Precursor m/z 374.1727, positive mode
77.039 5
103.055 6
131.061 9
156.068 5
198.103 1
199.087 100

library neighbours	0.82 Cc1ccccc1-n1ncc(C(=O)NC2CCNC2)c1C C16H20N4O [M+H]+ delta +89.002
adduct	[M+H]+
formula	C20H19N7O
groups	amide, benzene ring, pyrazole
smiles	Cc1ccc(-n2nc(C(=O)NC(c3ccccc3)c3nnn[nH]3)cc2C)cc1
instrument	Bruker timsTOF Pro 2
collision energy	40 eV
ccs	197.1
